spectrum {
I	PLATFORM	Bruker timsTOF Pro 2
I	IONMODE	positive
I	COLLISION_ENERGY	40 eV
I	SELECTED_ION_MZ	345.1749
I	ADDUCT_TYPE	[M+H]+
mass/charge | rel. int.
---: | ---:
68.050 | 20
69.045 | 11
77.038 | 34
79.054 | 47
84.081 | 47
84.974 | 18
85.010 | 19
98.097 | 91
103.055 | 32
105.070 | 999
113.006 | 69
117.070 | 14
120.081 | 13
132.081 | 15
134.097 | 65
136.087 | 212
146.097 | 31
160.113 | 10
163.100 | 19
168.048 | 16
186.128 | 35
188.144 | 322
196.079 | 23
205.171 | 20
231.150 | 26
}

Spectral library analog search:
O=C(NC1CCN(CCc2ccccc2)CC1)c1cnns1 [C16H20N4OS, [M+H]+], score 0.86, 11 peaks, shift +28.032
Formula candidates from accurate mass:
C19H30Cl2O (+0.7 ppm), C18H24N4OS (+1.6 ppm), C13H28O10 (-1.8 ppm), C12H27Cl2FN6 (+5.2 ppm); 50 CHNOPSFCl formulas within 10 ppm
Proposed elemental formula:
C18H24N4OS
How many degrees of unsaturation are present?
9
Structure, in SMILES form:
CCc1nnsc1C(=O)NC1CCN(CCc2ccccc2)CC1
